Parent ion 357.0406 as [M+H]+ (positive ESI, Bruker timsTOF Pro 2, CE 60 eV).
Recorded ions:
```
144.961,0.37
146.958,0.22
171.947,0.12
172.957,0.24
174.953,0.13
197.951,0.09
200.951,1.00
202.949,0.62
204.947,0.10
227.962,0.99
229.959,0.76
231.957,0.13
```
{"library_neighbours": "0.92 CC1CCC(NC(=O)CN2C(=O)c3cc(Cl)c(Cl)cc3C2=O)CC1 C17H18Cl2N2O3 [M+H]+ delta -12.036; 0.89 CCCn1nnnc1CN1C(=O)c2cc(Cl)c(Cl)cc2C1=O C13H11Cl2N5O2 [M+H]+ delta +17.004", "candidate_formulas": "C10H10F6O7 (+0.7 ppm), C15H14Cl2N2O4 (+0.7 ppm), C21H8O6 (+3.5 ppm), C9H20ClF2N2O2PS2 (-7.6 ppm); 158 CHNOPSFCl formulas within 10 ppm", "formula": "C15H14Cl2N2O4", "smiles": "O=C(CN1C(=O)c2cc(Cl)c(Cl)cc2C1=O)NCC1CCOC1"}
